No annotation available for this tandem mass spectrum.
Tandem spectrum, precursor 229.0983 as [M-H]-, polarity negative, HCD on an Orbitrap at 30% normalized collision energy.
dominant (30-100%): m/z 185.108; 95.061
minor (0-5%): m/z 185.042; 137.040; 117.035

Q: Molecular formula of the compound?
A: C13H14N2O2
Q: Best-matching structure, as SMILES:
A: Cc1cc(C)n(Cc2cccc(C(=O)O)c2)n1
